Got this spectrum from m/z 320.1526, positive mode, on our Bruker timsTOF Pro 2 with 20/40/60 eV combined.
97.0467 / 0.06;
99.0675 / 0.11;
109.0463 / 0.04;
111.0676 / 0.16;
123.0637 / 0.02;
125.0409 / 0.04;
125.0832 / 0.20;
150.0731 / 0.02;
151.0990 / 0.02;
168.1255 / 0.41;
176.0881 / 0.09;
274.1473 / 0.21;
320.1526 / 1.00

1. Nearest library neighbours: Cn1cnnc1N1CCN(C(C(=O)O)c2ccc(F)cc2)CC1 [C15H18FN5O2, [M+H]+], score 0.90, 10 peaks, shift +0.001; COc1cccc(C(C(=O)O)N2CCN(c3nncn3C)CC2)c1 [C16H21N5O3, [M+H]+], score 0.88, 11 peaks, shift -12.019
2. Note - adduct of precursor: [M+H]+
3. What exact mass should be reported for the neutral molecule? 319.1445
4. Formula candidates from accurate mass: C10H21F4N5S (-0.2 ppm), C15H18FN5O2 (+2.7 ppm), C14H22FNO6 (+6.9 ppm), C18H25NS2 (+7.8 ppm), C10H16F3N9 (-8.6 ppm); 35 CHNOPSFCl formulas within 10 ppm
5. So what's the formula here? C15H18FN5O2
6. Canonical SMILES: Cn1cnnc1N1CCN(C(C(=O)O)c2ccccc2F)CC1
7. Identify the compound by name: 2-(2-fluorophenyl)-2-[4-(4-methyl-4H-1,2,4-triazol-3-yl)piperazin-1-yl]acetic acid
